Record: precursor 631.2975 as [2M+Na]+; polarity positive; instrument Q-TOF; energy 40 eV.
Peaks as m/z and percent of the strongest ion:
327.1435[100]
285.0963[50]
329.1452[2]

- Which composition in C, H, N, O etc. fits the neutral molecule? C15H20N4O3
- Product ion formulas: 327.1435 C15H20N4NaO3+; 285.0963 C12H14N4NaO3+
- Index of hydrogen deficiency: 8
- Identify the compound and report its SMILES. CC(=O)NC(C)(C)c1noc(-c2cccnc2OC(C)C)n1
